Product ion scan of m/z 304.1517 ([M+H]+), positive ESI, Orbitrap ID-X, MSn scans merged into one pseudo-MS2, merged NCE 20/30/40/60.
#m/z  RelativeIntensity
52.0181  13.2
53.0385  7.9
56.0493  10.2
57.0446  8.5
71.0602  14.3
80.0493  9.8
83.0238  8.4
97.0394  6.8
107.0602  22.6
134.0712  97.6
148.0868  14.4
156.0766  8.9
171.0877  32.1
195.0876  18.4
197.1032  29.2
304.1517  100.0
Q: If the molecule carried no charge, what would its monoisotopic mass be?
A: 303.1444
Q: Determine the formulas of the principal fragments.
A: 197.1032 C8H13N4O2+; 195.0876 C8H11N4O2+; 171.0877 C6H11N4O2+; 134.0712 C7H8N3+; 107.0602 C6H7N2+
Q: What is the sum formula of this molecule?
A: C13H17N7O2
Q: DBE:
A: 9
Q: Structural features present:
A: methoxy
Q: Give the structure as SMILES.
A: COc1nc(OC)nc(N(C)C2CN(c3cnccn3)C2)n1
